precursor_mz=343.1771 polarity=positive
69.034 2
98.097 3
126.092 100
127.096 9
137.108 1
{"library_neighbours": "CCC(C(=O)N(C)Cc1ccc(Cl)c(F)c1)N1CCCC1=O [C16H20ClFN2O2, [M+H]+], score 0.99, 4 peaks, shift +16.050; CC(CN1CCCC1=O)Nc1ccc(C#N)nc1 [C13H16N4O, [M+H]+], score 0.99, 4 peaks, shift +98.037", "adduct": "[M+H]+", "candidate_formulas": "C17H30Cl2F2 (+1.6 ppm), C18H22N4O3 (+1.8 ppm), C15H29ClF2N2S (-2.9 ppm), C14H28ClFN2O4 (-6.8 ppm); 48 CHNOPSFCl formulas within 10 ppm", "formula": "C18H22N4O3", "precursor_ion": "C18H23N4O3+", "fragments": "126.092 C7H12NO+", "name": "N-{[5-(2-methylphenyl)-1,2,4-oxadiazol-3-yl]methyl}-2-(2-oxopyrrolidin-1-yl)butanamide", "smiles": "CCC(C(=O)NCc1noc(-c2ccccc2C)n1)N1CCCC1=O", "instrument": "Bruker timsTOF Pro 2", "collision_energy": "40 eV", "ccs": "179.4"}
